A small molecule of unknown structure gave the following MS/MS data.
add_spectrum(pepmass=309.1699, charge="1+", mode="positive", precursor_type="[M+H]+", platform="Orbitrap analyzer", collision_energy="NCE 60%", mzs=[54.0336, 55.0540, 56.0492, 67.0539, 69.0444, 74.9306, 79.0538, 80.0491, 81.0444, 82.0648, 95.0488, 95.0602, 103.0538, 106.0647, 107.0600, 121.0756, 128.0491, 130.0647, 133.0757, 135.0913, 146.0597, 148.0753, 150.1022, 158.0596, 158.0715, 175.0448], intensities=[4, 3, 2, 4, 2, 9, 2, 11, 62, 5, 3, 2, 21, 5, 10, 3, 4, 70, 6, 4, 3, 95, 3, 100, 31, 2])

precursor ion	C18H21N4O+
fragments	158.0715 C9H8N3+; 158.0596 C10H8NO+; 133.0757 C8H9N2+; 130.0647 C9H8N+; 107.0600 C6H7N2+; 82.0648 C5H8N+; 81.0444 C4H5N2+; 80.0491 C5H6N+
formula	C18H20N4O
rdbe	11
groups	amide; benzene ring; indole; piperidine; pyrazole
smiles	Cn1ccc2c(C(=O)N3CCCC(c4cn[nH]c4)C3)cccc21
